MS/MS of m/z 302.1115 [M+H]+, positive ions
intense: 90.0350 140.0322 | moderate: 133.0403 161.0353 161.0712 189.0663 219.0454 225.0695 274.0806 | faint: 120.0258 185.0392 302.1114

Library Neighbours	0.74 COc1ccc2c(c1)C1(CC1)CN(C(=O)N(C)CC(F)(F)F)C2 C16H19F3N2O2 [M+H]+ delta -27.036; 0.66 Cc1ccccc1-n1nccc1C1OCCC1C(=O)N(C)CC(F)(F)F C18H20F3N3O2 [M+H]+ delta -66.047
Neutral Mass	301.1038
Candidate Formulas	C13H14F3N3O2 (+1.4 ppm), C18H17ClFN (+2.9 ppm), C12H20N3O2PS (+9.4 ppm), C11H13F6N3 (+9.5 ppm), C9H21Cl2N5O2 (-10.0 ppm); 37 CHNOPSFCl formulas within 10 ppm
Formula	C13H14F3N3O2
Smiles	CCn1c(=O)[nH]c2cc(C(=O)N(C)CC(F)(F)F)ccc21
Instrument	Bruker timsTOF Pro 2
Collision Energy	40 eV
Ccs	165.1
